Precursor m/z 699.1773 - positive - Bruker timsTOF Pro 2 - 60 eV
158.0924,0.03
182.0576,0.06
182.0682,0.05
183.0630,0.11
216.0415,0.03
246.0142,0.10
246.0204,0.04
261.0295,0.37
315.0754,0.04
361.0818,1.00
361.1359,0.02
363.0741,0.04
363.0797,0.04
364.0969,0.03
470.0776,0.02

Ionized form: [2M+Na]+. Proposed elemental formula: C15H18N2O5S. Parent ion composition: C30H36N4NaO10S2+. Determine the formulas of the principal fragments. 182.0576 C10H9NNaO+. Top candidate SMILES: CCCC(NS(=O)(=O)c1ccc(OC)c2cccnc12)C(=O)O.
